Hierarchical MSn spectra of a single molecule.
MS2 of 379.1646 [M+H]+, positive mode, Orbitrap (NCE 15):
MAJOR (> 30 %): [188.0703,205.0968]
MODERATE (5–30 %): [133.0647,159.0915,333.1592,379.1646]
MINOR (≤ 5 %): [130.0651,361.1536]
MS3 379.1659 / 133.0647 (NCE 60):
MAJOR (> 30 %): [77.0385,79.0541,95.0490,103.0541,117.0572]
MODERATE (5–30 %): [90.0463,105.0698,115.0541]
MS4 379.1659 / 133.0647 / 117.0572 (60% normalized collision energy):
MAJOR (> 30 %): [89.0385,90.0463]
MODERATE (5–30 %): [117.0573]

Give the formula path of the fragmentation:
C22H23N2O4+, minus C13H14N2O3 gives C9H9O+
FORMULA: C22H22N2O4
CLASS: Organic acids and derivatives / Carboxylic acids and derivatives
SMILES: O=C(CCc1ccc2c(c1)CCO2)NC(Cc1c[nH]c2ccccc12)C(=O)O
